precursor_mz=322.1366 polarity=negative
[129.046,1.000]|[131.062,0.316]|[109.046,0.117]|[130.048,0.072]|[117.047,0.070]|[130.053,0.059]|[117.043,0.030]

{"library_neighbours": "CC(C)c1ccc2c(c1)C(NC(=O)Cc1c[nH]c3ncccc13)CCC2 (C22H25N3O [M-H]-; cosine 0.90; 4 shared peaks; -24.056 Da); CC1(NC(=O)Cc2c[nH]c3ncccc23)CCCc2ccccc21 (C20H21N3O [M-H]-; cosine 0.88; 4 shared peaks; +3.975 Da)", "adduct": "[M-H]-", "formula": "C19H18FN3O", "precursor_ion": "C19H17FN3O-", "fragments": "131.062 C8H7N2-, 129.046 C8H5N2-, 109.046 C7H6F-", "groups": "amide, benzene ring, pyridine, aryl fluoride", "smiles": "O=C(Cc1c[nH]c2ncccc12)NC1CCCc2ccc(F)cc21", "instrument": "Bruker timsTOF Pro 2", "collision_energy": "60 eV", "ccs": "176.4"}
